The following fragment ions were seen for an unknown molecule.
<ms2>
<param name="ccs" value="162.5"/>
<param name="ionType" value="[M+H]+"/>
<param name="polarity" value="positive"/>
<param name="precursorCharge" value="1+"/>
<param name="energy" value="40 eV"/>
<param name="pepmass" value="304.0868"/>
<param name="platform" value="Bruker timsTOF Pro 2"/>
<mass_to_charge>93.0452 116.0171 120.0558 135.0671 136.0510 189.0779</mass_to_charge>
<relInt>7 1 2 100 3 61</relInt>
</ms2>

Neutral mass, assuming [M+H]+: 304.0868 - 1.0073 = 303.0795 Da.
Candidates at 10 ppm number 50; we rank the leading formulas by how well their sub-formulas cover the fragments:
C11H7F2N9 +0.9 ppm, 100%
C13H13N5O2S +1.7 ppm, 100%
C8H8F3N9O -2.9 ppm, 100%
C8H14ClN9S +4.6 ppm, 100%
Spectrum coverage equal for C13H13N5O2S and C11H7F2N9. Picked C13H13N5O2S, +1.7 ppm, RDBE 10.
Fragment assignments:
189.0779 C9H9N4O+, loss of C4H5NOS
135.0671 C6H7N4+, loss of C7H7NO2S
93.0452 C5H5N2+, loss of C8H9N3O2S
Interpreted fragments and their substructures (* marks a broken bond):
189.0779 *CCc1nc(-c2ncc(C)cn2)no1
93.0452 *c1ncc(C)cn1
Compound: Cc1cnc(-c2noc(CCn3c(C)csc3=O)n2)nc1; Formula: C13H13N5O2S
